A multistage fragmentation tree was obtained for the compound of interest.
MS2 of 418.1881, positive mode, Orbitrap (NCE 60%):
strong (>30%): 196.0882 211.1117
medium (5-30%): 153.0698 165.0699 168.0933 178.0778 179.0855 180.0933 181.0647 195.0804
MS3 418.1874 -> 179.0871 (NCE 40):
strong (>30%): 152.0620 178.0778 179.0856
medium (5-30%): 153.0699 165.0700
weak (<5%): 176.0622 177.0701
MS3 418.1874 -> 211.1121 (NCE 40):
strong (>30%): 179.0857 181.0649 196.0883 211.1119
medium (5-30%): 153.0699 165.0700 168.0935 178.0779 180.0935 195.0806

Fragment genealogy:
C23H24N5O3+ -(C8H9N5O2)-> C15H15O+
adduct	[M+H]+
formula	C23H23N5O3
smiles	C(=O)(NCc1nc(-c2ccco2)n[nH]1)NC(c1ccc(C)cc1)c1ccc(OC)cc1
